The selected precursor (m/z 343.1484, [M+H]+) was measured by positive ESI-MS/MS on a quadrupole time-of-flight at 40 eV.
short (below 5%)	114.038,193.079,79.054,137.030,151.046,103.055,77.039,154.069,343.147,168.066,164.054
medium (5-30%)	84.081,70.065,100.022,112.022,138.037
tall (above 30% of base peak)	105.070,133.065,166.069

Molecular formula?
C19H22N2O2S
SMILES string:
Cc1csc(C2CCCCN2C(=O)C2Oc3ccccc3C2C)n1
